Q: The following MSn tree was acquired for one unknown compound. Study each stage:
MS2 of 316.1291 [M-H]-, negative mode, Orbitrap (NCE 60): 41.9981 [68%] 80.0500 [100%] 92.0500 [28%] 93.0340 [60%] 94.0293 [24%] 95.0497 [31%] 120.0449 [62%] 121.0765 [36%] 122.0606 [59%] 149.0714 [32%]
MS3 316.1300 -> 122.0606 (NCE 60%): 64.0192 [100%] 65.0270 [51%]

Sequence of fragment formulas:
C16H18N3O4- -(C9H10N2O3)-> C7H8NO-
Anyone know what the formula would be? C16H19N3O4
Deduced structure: Cc1nn(C)cc1CCC(=O)N1CCc2occc2C1C(=O)O
